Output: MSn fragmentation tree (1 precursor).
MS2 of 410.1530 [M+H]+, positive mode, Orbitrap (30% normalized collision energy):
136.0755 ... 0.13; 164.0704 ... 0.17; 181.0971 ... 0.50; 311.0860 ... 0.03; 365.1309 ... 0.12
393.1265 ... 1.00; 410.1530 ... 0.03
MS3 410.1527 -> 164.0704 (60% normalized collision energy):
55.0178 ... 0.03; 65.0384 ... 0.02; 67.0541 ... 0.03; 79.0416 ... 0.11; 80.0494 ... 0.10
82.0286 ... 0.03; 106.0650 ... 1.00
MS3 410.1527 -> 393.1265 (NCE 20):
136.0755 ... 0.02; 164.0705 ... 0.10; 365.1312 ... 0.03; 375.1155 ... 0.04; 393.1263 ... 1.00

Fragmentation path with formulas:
C22H24N3O3S+ -(C13H14N2OS)-> C9H10NO2+
C22H24N3O3S+ -(H3N)-> C22H21N2O3S+
Q: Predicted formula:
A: C22H23N3O3S
Q: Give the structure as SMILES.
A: C1(N2CCC(C(N)=O)CC2)CC(=O)N(c2ccccc2Sc2ccccc2)C1=O
Q: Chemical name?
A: 1-{2,5-dioxo-1-[2-(phenylsulfanyl)phenyl]pyrrolidin-3-yl}piperidine-4-carboxamide
